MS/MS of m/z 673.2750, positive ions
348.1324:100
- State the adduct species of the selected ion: [2M+Na]+
- How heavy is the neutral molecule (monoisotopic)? 325.1426
- Formula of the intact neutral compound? C18H19N3O3
- Which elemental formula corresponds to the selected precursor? C36H38N6NaO6+
- Rings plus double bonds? 11
- Instrument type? Bruker timsTOF Pro 2
- Energy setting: stepped 20/40/60 eV
- Collision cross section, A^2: 273.5
